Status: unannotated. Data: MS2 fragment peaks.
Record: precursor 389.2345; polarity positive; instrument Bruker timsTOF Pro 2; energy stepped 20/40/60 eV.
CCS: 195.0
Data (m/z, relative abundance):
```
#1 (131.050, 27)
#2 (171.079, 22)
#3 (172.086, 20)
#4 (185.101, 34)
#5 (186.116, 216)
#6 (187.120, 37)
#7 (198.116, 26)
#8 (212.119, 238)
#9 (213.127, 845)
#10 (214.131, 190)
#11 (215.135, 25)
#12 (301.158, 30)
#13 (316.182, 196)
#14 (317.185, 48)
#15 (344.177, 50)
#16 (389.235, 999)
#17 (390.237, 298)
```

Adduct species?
[M+H]+
Which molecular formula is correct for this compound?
C24H28N4O
Suggested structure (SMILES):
N(c1ccc(-c2cn3c(n2)CCCC3)cc1)C(C)c1ccc(C(=O)N(C)C)cc1
